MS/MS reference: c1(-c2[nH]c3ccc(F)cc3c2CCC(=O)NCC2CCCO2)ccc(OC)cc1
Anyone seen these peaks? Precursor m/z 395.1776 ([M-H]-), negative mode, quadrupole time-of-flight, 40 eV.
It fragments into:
98.062 3
100.077 8
114.093 6
124.077 8
142.087 25
225.059 2
237.059 3
238.067 100
252.083 17
380.154 16
395.180 20
